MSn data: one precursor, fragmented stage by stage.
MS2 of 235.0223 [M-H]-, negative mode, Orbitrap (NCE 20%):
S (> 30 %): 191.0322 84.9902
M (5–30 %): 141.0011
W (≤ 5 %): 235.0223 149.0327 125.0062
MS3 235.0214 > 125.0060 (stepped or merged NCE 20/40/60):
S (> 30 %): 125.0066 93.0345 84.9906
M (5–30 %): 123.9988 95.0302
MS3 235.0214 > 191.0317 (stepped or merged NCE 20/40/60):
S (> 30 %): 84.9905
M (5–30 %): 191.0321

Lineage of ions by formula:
C9H6F3O4- -(CO2)-> C8H6F3O2-
1. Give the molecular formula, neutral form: C9H7F3O4
2. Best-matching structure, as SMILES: O=C(O)C(O)c1cccc(OC(F)(F)F)c1
